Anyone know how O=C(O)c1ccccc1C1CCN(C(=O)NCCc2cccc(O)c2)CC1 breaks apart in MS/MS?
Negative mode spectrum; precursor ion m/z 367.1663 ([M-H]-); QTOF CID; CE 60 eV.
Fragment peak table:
INTENSE [30-100%]: 107.0493 [C7H7O-]
MODERATE [5-30%]: 79.0543 [C6H7-],106.0424 [C7H6O-],119.0494 [C8H7O-],158.0967 [C11H12N-],162.0554 [C9H8NO2-]
FAINT [0-5%]: 136.0781 [C8H10NO-]
CCS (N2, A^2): 195.1
